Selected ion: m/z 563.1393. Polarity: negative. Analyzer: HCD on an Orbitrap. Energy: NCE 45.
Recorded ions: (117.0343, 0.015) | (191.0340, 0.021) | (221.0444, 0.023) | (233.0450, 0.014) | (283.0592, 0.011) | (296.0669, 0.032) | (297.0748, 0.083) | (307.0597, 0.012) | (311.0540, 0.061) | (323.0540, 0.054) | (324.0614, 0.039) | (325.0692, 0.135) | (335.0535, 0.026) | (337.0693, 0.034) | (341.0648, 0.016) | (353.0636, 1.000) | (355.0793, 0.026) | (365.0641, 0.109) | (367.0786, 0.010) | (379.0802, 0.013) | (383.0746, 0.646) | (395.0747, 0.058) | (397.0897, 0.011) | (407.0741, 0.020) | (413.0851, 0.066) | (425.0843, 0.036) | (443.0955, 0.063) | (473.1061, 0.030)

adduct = [M-H]-
neutral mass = 564.1479
candidate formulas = C24H29F4N2O5PS (-0.9 ppm), C26H28O14 (-2.4 ppm), C29H21ClF4N6 (+2.4 ppm), C20H33Cl2F3N6OS2 (-3.7 ppm); 384 CHNOPSFCl formulas within 5 ppm
formula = C26H28O14
neutral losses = C6H12O6 (a hexose) to 383.0746
class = Flavonoids / Flavonoid glycosides
np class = Shikimates and Phenylpropanoids; Flavonoids
name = Corymboside
smiles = O=c1cc(-c2ccc(O)cc2)oc2c(C3OC(CO)C(O)C(O)C3O)c(O)c(C3OCC(O)C(O)C3O)c(O)c12
reported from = Passiflora incarnata, Vicia faba, Vitex polygama, Trigonella foenum-graecum and 36 more
